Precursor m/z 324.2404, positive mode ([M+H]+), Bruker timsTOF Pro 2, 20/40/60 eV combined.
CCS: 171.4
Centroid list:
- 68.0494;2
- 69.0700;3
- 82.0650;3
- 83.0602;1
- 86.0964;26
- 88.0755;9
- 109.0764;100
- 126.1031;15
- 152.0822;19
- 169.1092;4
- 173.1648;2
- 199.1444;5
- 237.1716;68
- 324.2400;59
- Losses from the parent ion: C4H9NO (morpholine) to 237.1716
- From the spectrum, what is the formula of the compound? C16H29N5O2
- Identify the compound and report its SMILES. CCC(C)(CNC(=O)NCCc1cnn(C)c1)N1CCOCC1
